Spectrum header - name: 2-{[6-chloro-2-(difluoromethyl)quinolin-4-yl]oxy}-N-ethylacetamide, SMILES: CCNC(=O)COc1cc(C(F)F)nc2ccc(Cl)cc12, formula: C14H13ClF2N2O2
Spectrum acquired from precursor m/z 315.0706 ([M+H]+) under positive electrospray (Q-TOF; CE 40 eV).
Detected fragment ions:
86.0601[26]; 162.0102[6]; 210.0121[47]; 230.0180[100]
